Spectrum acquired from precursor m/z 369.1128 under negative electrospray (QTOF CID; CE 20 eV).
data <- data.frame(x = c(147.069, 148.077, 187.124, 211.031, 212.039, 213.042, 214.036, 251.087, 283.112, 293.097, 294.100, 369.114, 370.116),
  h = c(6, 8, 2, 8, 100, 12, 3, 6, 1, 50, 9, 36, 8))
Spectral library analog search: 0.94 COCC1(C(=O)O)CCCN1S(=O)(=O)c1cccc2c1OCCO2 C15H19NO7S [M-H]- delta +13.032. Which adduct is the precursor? [M-H]-. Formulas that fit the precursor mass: C16H22N2O6S (+0.6 ppm), C19H19ClN4O2 (+1.1 ppm), C17H20F6S (+2.9 ppm), C25H14N4 (-4.8 ppm), C22H23FS2 (-6.6 ppm); 122 CHNOPSFCl formulas within 10 ppm. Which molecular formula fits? C16H22N2O6S. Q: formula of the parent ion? C16H21N2O6S-. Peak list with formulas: 293.097 C14H17N2O3S-, 251.087 C12H15N2O2S-, 212.039 C9H10NO3S-, 148.077 C9H10NO-, 147.069 C9H9NO-. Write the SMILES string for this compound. COCC1(C(=O)O)CCCN1S(=O)(=O)c1cc(NC(C)=O)ccc1C. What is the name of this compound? 1-(5-acetamido-2-methylbenzenesulfonyl)-2-(methoxymethyl)pyrrolidine-2-carboxylic acid.
